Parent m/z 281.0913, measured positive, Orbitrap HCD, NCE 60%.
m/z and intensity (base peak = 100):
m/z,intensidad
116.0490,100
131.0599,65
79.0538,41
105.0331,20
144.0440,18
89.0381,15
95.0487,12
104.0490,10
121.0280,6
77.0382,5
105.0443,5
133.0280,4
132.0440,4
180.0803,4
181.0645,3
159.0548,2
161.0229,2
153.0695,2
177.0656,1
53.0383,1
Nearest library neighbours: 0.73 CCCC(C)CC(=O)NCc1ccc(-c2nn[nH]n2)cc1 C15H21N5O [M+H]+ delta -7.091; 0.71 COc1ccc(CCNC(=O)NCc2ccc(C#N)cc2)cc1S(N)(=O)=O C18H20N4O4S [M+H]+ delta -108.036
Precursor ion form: [M+H]+
Mass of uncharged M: 280.0848
Top-ranked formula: C16H12N2O3
Proposed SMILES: NC(=O)c1nc(-c2ccccc2)oc1Oc1ccccc1
